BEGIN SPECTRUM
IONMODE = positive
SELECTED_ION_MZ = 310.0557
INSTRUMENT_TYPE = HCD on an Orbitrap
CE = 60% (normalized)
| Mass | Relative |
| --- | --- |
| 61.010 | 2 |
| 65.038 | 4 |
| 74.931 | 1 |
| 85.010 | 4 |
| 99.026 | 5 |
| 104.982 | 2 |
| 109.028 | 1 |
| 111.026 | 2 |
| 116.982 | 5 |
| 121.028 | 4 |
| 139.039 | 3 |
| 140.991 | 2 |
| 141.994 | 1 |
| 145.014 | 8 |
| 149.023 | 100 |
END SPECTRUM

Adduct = [M+H-H2O]+
Formula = C14H17NO4S2
Smiles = O=C(NCC1(O)CSCCSC1)c1ccc2c(c1)OCO2
